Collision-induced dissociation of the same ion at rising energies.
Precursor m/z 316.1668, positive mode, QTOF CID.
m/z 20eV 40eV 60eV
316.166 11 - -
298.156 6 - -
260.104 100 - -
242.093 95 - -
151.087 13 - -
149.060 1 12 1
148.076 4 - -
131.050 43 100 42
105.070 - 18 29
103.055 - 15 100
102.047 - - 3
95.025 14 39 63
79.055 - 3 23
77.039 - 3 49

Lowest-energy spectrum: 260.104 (C13H14N3O3+) on top. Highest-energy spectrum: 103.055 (C8H7+) on top.
{"adduct": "[M+H]+", "fragments": "260.104 C13H14N3O3+, 242.093 C13H12N3O2+, 151.087 C8H11N2O+, 149.060 C9H9O2+, 131.050 C9H7O+, 105.070 C8H9+, 103.055 C8H7+, 95.025 C4H3N2O+", "formula": "C17H21N3O3", "smiles": "CC(C)(C)n1cc(C(=O)NCCc2ccc(C(=O)O)cc2)cn1"}
